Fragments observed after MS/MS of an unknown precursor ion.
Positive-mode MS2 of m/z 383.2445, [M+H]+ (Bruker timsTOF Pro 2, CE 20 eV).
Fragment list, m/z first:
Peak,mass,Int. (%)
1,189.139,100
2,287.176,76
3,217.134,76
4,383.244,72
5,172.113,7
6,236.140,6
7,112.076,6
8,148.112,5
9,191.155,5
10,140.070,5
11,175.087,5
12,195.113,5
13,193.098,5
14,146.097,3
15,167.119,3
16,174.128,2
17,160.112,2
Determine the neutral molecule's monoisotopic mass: 382.2369
Propose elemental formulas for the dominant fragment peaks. 287.176 C17H23N2O2+, 236.140 C12H18N3O2+, 217.134 C13H17N2O+, 189.139 C12H17N2+, 172.113 C12H14N+
m/z 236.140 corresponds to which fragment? C12H18N3O2+
Formula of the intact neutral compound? C22H30N4O2
Ring/double-bond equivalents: 10
What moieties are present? amide; aniline nitrogen; benzene ring; pyrazole
What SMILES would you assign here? CCn1cc(C2OCCC2C(=O)N2CCN(C(C)C)c3ccccc3C2)cn1
